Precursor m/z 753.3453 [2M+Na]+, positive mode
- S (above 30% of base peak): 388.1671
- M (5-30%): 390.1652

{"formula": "C18H27N3O3S", "instrument": "Bruker timsTOF Pro 2", "collision_energy": "40 eV", "ccs": "260.6"}
